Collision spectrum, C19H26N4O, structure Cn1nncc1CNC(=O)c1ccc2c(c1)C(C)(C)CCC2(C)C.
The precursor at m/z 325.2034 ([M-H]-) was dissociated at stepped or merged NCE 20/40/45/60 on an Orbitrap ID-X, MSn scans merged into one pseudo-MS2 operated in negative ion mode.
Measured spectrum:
54.0345[19] 82.0407[6][C3H4N3-] 119.0503[4] 229.1596[7][C16H21O-] 256.1707[4] 270.1863[13] 281.1658[5] 325.2036[100][C19H25N4O-]
